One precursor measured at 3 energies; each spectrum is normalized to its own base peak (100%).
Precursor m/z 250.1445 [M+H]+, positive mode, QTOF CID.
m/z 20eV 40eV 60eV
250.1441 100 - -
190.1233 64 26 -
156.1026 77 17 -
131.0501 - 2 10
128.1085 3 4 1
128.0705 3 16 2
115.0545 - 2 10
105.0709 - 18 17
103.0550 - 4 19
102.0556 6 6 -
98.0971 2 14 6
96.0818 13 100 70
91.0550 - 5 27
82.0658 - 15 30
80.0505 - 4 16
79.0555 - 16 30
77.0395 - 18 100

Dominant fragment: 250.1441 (C14H20NO3+) at low energy, 77.0395 (C6H5+) at high energy.
Fragment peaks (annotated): 190.1233 C12H16NO+, 156.1026 C8H14NO2+, 131.0501 C9H7O+, 128.0705 C6H10NO2+, 105.0709 C8H9+, 103.0550 C8H7+, 98.0971 C6H12N+, 96.0818 C6H10N+. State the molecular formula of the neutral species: C14H19NO3. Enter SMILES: COC(=O)CN1CCCC1COc1ccccc1.
